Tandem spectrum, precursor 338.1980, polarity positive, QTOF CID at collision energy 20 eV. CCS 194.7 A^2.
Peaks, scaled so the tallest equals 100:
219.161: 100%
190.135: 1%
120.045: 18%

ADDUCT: [M+H]+
FORMULA: C19H23N5O
SMILES: O=C(Cc1ccncc1)N1CC(c2nc(C3CC3)n[nH]2)C(C2CC2)C1
